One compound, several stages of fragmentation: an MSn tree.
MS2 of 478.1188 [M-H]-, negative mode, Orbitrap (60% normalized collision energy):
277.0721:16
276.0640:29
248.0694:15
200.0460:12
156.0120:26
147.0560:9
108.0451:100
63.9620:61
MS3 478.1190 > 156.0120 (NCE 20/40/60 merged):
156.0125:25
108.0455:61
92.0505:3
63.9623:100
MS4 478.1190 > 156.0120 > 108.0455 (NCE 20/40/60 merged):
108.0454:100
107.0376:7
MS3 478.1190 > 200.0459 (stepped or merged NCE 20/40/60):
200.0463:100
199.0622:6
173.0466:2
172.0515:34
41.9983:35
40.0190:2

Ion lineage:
C23H20N5O5S- -(C17H14N4O3)-> C6H6NO2S- -(OS)-> C6H6NO-
Predicted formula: C23H21N5O5S. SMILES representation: c1(S(=O)(=O)Nc2nc(-c3ccncc3)nc(OC)c2Oc2ccccc2OC)ccc(C)cn1. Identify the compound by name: Avosentan.
